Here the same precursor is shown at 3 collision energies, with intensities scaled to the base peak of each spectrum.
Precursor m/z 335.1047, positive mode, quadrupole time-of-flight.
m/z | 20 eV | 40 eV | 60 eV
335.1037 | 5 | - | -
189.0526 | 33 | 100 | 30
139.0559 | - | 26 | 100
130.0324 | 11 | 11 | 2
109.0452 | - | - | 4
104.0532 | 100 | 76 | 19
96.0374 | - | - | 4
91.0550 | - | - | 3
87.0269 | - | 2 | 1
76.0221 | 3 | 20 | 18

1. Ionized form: [M+H]+
2. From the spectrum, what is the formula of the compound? C14H17F3N2O2S
3. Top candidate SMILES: N(C(=O)N1CCSCC1)C(c1ccc(OC)cc1)C(F)(F)F
